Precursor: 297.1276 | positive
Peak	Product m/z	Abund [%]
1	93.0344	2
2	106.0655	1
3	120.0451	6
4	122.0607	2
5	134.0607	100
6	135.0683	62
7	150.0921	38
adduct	[M+H]+
candidate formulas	C11H21FN2O4S (-1.0 ppm), C14H20N2O3S (+2.9 ppm), C15H13FN6 (+5.9 ppm), C15H21O4P (+8.7 ppm); 32 CHNOPSFCl formulas within 10 ppm
formula	C14H20N2O3S
precursor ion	C14H21N2O3S+
groups	methoxy, aniline nitrogen, sulfonamide, benzene ring, piperazine
smiles	C1CN(c2ccccc2OC)CCN1S(=O)(=O)C1CC1
instrument	Bruker timsTOF Pro 2
collision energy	60 eV
ccs	165.7
